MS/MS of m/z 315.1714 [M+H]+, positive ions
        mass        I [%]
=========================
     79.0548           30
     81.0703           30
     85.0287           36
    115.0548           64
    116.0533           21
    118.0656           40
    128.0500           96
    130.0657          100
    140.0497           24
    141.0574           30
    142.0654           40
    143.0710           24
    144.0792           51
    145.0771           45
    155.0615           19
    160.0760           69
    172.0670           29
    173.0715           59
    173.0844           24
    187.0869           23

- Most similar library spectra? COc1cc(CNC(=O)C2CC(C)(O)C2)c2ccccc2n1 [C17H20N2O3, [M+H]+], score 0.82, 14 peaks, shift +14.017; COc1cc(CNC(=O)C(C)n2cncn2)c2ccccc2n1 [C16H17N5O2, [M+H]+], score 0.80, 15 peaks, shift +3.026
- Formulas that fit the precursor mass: C16H27O4P (-1.8 ppm), C18H22N2O3 (+3.4 ppm), C12H24F2N2O5 (-3.8 ppm), C8H20F2N8O3 (+4.7 ppm), C11H19FN8O2 (+8.4 ppm); 36 CHNOPSFCl formulas within 10 ppm
- Formula: C18H22N2O3
- Structure, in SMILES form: COc1cc(CNC(=O)CCC2CCCO2)c2ccccc2n1
- What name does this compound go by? N-[(2-methoxyquinolin-4-yl)methyl]-3-(oxolan-2-yl)propanamide
- Instrument: Bruker timsTOF Pro 2
- CE: 60 eV
- CCS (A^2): 174.2
